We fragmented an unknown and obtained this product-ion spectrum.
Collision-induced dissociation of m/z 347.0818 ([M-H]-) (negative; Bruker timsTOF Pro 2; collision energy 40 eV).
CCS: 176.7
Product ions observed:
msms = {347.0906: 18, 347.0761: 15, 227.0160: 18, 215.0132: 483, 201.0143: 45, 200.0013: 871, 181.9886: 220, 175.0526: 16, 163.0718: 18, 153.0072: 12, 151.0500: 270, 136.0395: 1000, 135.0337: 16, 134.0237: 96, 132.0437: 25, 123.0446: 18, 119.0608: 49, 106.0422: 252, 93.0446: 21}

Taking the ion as [M-H]-, the neutral mass is 347.0818 + 1.0073 = 348.0891 Da.
Mass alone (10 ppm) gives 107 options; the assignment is C15H16N4O4S, error -0.4 ppm, RDBE 10.
Fragments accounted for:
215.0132 C7H7N2O4S-, loss of C8H8N2
201.0143 C10H5N2OS-, loss of C5H10N2O3
200.0013 C7H6NO4S-, loss of C8H9N3
136.0395 C7H6NO2-, loss of C8H9N3O2S
134.0237 C7H4NO2-, loss of C8H11N3O2S
119.0608 C7H7N2-, loss of C8H8N2O4S
In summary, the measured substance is [N+](=O)([O-])c1ccc(C)c(S(=O)(=O)N2CCC(c3cnccn3)C2)c1, of composition C15H16N4O4S.
